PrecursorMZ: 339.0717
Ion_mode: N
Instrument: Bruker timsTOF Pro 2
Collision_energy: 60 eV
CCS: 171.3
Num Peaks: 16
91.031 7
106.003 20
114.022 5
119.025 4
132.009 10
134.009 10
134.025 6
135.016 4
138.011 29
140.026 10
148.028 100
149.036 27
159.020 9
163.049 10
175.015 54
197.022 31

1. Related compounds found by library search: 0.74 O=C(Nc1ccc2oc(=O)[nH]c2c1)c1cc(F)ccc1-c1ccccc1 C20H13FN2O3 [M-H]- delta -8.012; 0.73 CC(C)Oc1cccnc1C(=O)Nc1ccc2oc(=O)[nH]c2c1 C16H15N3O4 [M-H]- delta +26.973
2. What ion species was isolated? [M-H]-
3. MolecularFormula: C14H11F3N4O3
4. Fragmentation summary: 175.015 C8H3N2O3-, 149.036 C7H5N2O2-, 148.028 C7H4N2O2-
5. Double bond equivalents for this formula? 10
6. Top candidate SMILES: CCn1cc(C(=O)Nc2ccc3oc(=O)[nH]c3c2)c(C(F)(F)F)n1
